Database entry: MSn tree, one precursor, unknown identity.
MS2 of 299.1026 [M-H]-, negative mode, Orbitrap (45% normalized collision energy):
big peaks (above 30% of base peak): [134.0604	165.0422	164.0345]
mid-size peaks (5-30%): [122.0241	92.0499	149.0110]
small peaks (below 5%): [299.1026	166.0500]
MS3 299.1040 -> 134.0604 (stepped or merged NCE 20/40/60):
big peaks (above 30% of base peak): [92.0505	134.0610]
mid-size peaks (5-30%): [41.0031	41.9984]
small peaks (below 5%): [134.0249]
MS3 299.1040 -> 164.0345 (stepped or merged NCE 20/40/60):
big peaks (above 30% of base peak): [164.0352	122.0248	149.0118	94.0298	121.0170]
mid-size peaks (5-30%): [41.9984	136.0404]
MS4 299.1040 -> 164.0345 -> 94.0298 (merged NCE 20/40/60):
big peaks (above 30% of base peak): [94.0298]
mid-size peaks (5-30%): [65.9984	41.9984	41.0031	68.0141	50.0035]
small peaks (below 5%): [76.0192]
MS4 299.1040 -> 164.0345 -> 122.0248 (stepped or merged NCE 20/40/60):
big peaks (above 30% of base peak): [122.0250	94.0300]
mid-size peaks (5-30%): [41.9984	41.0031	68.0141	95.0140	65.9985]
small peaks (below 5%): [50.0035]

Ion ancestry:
C16H15N2O4- -(C8H7NO3)-> C8H8NO-
C16H15N2O4- -(C8H9NO)-> C8H6NO3- -(C3H2O2)-> C5H4NO-
C16H15N2O4- -(C8H9NO)-> C8H6NO3- -(C2H2O)-> C6H4NO2-
{"formula": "C16H16N2O4", "smiles": "CC(=O)Nc1ccc(Oc2ccc(NC(C)=O)cc2O)cc1", "name": "N-(4-(4-Acetamido-2-hydroxyphenoxy)phenyl)acetamide"}
